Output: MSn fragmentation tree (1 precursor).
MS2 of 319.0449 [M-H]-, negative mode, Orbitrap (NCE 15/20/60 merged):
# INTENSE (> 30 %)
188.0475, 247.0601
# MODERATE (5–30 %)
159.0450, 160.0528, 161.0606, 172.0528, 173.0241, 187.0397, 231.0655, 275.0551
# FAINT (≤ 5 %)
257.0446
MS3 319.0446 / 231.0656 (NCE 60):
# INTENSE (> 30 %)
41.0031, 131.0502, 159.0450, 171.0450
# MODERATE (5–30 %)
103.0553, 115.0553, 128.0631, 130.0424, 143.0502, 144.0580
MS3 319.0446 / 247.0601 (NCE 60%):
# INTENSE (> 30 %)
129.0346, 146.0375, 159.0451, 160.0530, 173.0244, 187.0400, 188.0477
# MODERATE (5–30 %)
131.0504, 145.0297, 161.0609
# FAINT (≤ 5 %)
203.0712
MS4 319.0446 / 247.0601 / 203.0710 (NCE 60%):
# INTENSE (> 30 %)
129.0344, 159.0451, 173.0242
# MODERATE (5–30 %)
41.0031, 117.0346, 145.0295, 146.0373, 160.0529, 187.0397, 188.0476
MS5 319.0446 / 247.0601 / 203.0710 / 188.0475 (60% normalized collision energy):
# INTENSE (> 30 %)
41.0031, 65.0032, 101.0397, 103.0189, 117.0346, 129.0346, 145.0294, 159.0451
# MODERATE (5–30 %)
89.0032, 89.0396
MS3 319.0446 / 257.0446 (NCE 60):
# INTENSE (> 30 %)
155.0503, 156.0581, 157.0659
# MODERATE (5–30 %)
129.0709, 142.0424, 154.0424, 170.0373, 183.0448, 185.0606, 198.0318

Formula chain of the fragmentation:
C15H11O8-, minus C2O4 gives C13H11O4-
C15H11O8-, minus C2O3 gives C13H11O5-, minus CO2 gives C12H11O3-, minus CH3 gives C11H8O3-
C15H11O8-, minus CH2O3 gives C14H9O5-
Q: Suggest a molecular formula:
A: C15H12O8
Q: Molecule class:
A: Benzenoids > Benzene and substituted derivatives > Benzoic acids and derivatives
Q: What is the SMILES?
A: COc1cc(O)c(C(=O)O)c(-c2c(C)cc(C(=O)O)oc2=O)c1
Q: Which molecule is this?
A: alternarian acid
Q: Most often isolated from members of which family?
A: Pleosporaceae
